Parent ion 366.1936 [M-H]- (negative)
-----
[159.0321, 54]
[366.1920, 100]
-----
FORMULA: C20H25N5O2
GROUPS: benzene ring; pyridine
SMILES: c1cc(OCCCCc2nnnn2C2CCCCC2)cc2ccc(=O)[nH]c12
NAME: 3,4-Dehydro Cilostazol
INSTRUMENT: Orbitrap ID-X
COLLISION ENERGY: NCE 20%
